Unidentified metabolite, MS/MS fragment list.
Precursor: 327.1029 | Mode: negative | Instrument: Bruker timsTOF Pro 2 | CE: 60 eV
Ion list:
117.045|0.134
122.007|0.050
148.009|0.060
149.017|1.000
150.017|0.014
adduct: [M-H]-
neutral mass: 328.1106
precursor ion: C15H15N6OS-
fragments: 149.017 C7H5N2S-; 148.009 C7H4N2S-; 117.045 C7H5N2-
formula: C15H16N6OS
rdbe: 11
groups: urea, benzene ring, thiazole
smiles: O=C(NCc1nnc2n1CCCC2)Nc1nc2ccccc2s1
